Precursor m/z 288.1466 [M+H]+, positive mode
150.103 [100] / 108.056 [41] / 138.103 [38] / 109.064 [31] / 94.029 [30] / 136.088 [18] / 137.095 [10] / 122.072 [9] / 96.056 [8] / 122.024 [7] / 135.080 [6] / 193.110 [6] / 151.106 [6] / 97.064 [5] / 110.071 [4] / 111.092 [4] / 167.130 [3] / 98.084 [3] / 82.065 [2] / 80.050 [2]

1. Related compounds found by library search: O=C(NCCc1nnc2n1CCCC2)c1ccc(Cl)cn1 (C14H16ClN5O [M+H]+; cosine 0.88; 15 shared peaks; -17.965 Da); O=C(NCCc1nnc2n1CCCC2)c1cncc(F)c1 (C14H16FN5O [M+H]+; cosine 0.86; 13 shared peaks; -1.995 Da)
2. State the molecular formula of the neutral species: C14H17N5O2
3. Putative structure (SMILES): O=C(NCCc1nnc2n1CCCC2)c1ncccc1O
4. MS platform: Bruker timsTOF Pro 2
5. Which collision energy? 60 eV
